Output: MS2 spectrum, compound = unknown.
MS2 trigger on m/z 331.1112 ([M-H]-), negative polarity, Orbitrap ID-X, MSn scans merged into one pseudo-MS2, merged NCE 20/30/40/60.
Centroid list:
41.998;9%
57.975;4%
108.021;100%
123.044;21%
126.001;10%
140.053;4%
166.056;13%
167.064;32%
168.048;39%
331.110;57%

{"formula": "C17H20N2O3S", "smiles": "COc1ccc(OCC(=O)Nc2nc3c(s2)CC(C)CC3)cc1"}
